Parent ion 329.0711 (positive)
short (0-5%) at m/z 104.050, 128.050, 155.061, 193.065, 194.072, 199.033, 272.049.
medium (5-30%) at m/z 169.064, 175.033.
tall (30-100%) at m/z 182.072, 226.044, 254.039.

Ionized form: [M+H]+. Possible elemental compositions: C10H16O12 (-1.1 ppm), C12H19ClFO5P (-1.3 ppm), C9H11F3N4O6 (+2.3 ppm), C15H12N4O3S (+2.5 ppm), C9H14ClF5N2O3 (+7.7 ppm); 95 CHNOPSFCl formulas within 10 ppm. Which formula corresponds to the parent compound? C15H12N4O3S. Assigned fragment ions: 272.049 C13H10N3O2S+; 254.039 C13H8N3OS+; 226.044 C12H8N3S+. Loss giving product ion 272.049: C2H3NO. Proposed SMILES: NC(=O)COC(=O)c1csc(-c2cnn(-c3ccccc3)c2)n1. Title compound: carbamoylmethyl 2-(1-phenyl-1H-pyrazol-4-yl)-1,3-thiazole-4-carboxylate. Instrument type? Bruker timsTOF Pro 2. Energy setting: 40 eV. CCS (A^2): 175.9.
